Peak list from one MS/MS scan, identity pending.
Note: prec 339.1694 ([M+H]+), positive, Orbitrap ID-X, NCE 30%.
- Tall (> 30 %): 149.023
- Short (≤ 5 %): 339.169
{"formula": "C20H22N2O3", "smiles": "Cc1cccc(C)c1N1CCN(C(=O)c2ccc3c(c2)OCO3)CC1"}
